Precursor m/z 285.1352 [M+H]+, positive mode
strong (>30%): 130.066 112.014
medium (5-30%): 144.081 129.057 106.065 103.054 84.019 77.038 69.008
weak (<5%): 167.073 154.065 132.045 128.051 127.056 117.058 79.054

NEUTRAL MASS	284.1273
CANDIDATE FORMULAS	C15H16N4O2 (+2.1 ppm), C11H24O6S (-5.1 ppm), C7H21ClN8S (-6.7 ppm); 25 CHNOPSFCl formulas within 10 ppm
FORMULA	C15H16N4O2
DIAGNOSTIC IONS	77.038 = phenyl
SMILES	O=C(c1nc(=O)[nH][nH]1)N1CC2(CCCC2)c2ccccc21
INSTRUMENT	Bruker timsTOF Pro 2
COLLISION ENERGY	60 eV
CCS	165.2
